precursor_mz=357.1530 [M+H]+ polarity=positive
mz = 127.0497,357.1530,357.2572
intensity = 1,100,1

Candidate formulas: C21H22ClFN2 (+0.5 ppm), C16H19F3N4O2 (-0.8 ppm), C18H23ClF2N2O (-2.7 ppm), C13H29ClN4OS2 (-4.0 ppm); 38 CHNOPSFCl formulas within 5 ppm. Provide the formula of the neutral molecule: C16H19F3N4O2. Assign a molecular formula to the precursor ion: C16H20F3N4O2+. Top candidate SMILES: O=C1CNC(=O)N1CCN1CCN(c2cccc(C(F)(F)F)c2)CC1. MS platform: Orbitrap ID-X. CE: NCE 15.
